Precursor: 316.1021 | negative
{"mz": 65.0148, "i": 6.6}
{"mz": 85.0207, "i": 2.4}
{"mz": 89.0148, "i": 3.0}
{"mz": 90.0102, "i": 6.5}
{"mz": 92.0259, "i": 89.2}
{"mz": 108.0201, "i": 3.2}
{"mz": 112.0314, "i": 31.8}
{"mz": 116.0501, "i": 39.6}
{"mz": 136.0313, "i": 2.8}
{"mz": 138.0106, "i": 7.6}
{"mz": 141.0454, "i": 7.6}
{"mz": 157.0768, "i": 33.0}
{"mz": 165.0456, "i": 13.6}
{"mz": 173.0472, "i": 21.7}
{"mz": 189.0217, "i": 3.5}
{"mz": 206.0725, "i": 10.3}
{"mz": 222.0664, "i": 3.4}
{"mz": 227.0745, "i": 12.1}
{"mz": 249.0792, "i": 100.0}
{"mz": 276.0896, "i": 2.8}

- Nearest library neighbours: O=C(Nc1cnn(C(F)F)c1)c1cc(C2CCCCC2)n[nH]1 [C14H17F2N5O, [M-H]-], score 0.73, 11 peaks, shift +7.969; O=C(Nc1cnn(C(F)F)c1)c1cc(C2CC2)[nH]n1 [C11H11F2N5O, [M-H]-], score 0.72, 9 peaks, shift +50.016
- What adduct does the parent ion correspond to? [M-H]-
- Elemental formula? C15H13F2N5O
- Fragment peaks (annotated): 249.0792 C14H9N4O-; 173.0472 C8H5N4O-; 165.0456 C11H5N2-; 157.0768 C10H9N2-; 141.0454 C9H5N2-; 138.0106 C5HFN3O-; 112.0314 C4H3FN3-; 92.0259 C4H2N3-
- Unsaturation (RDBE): 11
- Structure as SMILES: Cc1nn(-c2ccccc2)cc1C(=O)Nc1cnn(C(F)F)c1
- Instrument: Bruker timsTOF Pro 2
- CE: 40 eV
- CCS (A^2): 176.3
